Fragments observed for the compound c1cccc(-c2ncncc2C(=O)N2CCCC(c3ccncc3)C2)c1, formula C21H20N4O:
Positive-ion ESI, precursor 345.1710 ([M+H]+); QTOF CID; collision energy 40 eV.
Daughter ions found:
120.081 100 C8H10N+
146.097 69 C10H12N+
183.056 68 C11H7N2O+
131.073 22 C9H9N+
144.081 15 C10H10N+
130.066 15 C9H8N+
128.050 12 C9H6N+
132.081 10 C9H10N+
345.171 7 C21H21N4O+
155.061 5 C10H7N2+
185.072 4 C11H9N2O+
117.058 4 C8H7N+
118.066 4 C8H8N+
161.108 4 C10H13N2+
104.050 3 C7H6N+
158.060 3 C10H8NO+
119.072 3 C8H9N+
200.083 3 C11H10N3O+
156.045 3 C10H6NO+
129.071 3 C10H9+
Collision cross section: 185.0
